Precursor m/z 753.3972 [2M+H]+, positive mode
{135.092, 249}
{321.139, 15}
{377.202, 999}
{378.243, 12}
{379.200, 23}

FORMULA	C19H28N4O2S
FRAGMENTS	135.092 C8H11N2+
RDBE	8
GROUPS	secondary amine, sulfonamide, benzene ring, pyridine
SMILES	CN(C)c1ccncc1CNCc1ccccc1S(=O)(=O)NC(C)(C)C
INSTRUMENT	Bruker timsTOF Pro 2
COLLISION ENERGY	stepped 20/40/60 eV
CCS	262.5
